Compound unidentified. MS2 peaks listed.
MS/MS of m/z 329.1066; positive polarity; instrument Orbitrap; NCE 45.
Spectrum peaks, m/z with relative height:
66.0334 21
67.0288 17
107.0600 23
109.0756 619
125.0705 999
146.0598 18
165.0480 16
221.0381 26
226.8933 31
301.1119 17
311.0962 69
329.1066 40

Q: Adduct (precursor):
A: [M+H]+
Q: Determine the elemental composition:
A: C16H16N4O2S
Q: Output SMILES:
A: c1(C(=O)Nc2nc3ccc(OCC)cc3s2)nc(C)cc(C)n1
Q: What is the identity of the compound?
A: N-(6-ethoxy-1,3-benzothiazol-2-yl)-4,6-dimethylpyrimidine-2-carboxamide
